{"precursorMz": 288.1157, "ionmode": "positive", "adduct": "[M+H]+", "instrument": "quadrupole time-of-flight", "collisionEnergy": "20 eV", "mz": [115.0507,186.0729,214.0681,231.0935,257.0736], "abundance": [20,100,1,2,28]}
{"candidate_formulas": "C12H15F2N3O3 (+1.0 ppm), C10H17F4N3S (+1.7 ppm), C8H14FN9S (+2.6 ppm), C7H19ClFN7S (-3.8 ppm), C20H14FN (-9.1 ppm); 29 CHNOPSFCl formulas within 10 ppm", "formula": "C12H15F2N3O3", "fragments": "257.0736 C11H11F2N2O3+; 186.0729 C9H10F2NO+; 115.0507 C4H7N2O2+", "smiles": "CNC(=O)NC(=O)CNc1cccc(OC(F)F)c1C", "name": "1-(2-{[3-(difluoromethoxy)-2-methylphenyl]amino}acetyl)-3-methylurea"}
